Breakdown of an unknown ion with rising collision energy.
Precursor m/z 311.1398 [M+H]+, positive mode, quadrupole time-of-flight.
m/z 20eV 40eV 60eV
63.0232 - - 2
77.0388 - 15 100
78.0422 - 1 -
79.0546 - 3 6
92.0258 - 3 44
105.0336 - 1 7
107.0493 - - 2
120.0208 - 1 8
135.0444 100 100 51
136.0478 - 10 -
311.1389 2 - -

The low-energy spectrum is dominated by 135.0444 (C8H7O2+), the high-energy spectrum by 77.0388 (C6H5+).
- Peak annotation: 135.0444 C8H7O2+; 92.0258 C6H4O+; 77.0388 C6H5+
- Proposed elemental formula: C18H18N2O3
- Compound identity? 5-(2-methoxybenzoyl)-3-methyl-2,3,4,5-tetrahydro-1H-1,5-benzodiazepin-2-one
- Top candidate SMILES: COc1ccccc1C(=O)N1CC(C)C(=O)Nc2ccccc21
